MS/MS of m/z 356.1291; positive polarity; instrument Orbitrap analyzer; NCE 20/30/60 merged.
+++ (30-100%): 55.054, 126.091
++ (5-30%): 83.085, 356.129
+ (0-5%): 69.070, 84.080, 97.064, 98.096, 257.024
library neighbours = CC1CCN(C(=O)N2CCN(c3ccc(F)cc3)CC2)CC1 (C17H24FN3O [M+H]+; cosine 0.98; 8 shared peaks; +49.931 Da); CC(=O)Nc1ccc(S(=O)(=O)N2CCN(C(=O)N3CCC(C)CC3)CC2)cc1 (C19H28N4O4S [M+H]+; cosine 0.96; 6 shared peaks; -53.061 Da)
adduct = [M+H]+
neutral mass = 355.1218
formula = C17H23Cl2N3O
fragments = 257.024 C11H11Cl2N2O+, 126.091 C7H12NO+, 84.080 C5H10N+, 83.085 C6H11+, 55.054 C4H7+
diagnostic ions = 84.080 = tetrahydropyridinium (piperidine type)
groups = aniline nitrogen, urea, benzene ring, piperidine, piperazine, aryl chloride
name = 4-(2,5-dichlorophenyl)piperazinyl 4-methylpiperidyl ketone
smiles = CC1CCN(C(=O)N2CCN(c3cc(Cl)ccc3Cl)CC2)CC1
